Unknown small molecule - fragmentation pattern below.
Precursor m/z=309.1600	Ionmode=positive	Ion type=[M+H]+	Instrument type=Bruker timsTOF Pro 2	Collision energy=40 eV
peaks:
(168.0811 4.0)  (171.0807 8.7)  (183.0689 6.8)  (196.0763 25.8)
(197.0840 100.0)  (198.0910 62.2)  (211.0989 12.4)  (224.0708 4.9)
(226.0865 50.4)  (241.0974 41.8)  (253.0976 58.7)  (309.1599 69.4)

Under [M+H]+, neutral M equals 309.1600 - 1.0073 = 308.1527 Da.
Formula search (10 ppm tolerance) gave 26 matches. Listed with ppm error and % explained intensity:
C19H20N2O2 +0.8 ppm, 100%
C11H24N4O4S +2.9 ppm, 100%
C12H17FN8O +5.8 ppm, 100%
Tie-break: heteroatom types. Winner C19H20N2O2 (+0.8 ppm, RDBE 11); runner-up C11H24N4O4S needs more element kinds.
Assign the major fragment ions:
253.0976 C15H13N2O2+, loss of C4H8
241.0974 C14H13N2O2+, loss of C5H8
226.0865 C14H12NO2+, loss of C5H9N
224.0708 C14H10NO2+, loss of C5H11N
211.0989 C14H13NO+, loss of C5H8NO
198.0910 C13H12NO+, loss of C6H9NO
197.0840 C13H11NO+, loss of C6H10NO
196.0763 C13H10NO+, loss of C6H11NO
183.0689 C12H9NO+, loss of C7H12NO
Structural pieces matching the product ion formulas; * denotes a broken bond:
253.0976 *CNC(=O)c1cncc(-c2ccc3c(c2)CCO3)c1
241.0974 *NC(=O)c1cncc(-c2ccc3c(c2)CCO3)c1
226.0865 *C(=O)c1cncc(-c2ccc3c(c2)CCO3)c1
224.0708 *C(=O)c1cncc(-c2ccc3c(c2)CCO3)c1
The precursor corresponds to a C19H20N2O2 species with structure O=C(NCCC1CC1)c1cncc(-c2ccc3c(c2)CCO3)c1.
